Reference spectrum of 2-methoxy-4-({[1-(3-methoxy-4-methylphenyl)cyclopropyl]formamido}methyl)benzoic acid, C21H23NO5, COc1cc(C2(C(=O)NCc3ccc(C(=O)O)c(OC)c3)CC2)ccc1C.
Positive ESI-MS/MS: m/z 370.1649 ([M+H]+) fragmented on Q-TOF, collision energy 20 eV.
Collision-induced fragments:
strong (>30%): 161.0969 [C11H13O+] 352.1549 [C21H22NO4+] 370.1657 [C21H24NO5+]
medium (5-30%): 164.0717 [C9H10NO2+] 165.0575 189.0918 [C12H13O2+] 342.1709 [C20H24NO4+]
weak (<5%): 163.1127 [C11H15O+]
